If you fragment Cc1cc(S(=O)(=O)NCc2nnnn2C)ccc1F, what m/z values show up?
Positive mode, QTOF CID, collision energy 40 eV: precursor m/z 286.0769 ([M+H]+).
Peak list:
83.029 / 11
109.046 / 100 C7H6F+
137.052 / 9
173.008 / 14 C7H6FO2S+
190.044 / 3
